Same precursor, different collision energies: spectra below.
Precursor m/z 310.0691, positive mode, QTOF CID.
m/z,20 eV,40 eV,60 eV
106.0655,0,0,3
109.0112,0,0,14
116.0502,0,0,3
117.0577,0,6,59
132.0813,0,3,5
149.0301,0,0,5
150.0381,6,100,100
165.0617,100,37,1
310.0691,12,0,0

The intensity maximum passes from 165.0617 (C9H11NS+) at low energy to 150.0381 (C8H8NS+) at high energy.
1. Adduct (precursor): [M+H]+
2. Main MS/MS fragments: 165.0617 C9H11NS+, 150.0381 C8H8NS+, 117.0577 C8H7N+, 109.0112 C6H5S+
3. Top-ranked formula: C13H15N3O2S2
4. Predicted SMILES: Cc1ncc(S(=O)(=O)N2c3ccccc3SCC2C)[nH]1
